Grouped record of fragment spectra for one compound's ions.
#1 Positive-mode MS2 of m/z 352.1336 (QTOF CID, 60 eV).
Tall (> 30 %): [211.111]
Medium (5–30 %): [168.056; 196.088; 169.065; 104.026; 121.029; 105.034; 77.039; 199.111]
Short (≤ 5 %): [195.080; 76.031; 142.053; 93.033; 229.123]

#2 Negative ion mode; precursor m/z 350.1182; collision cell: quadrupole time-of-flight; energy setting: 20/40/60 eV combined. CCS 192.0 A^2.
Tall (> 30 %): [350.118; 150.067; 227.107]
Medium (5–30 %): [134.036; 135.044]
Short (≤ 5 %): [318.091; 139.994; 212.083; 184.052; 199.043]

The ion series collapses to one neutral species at 351.1263 from 352.1336 as [M+H]+, 351.1255 from 350.1182 as [M-H]-.
- Top-ranked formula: C16H21N3O4S
- Which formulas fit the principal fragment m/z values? from the [M-H]- precursor, 318.091 C15H16N3O3S-, 150.067 C7H8N3O-, 134.036 C6H4N3O-
- Structure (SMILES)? COCCS(=O)(=O)c1ccc(C(=O)Nc2cc(C(C)C)n[nH]2)cc1
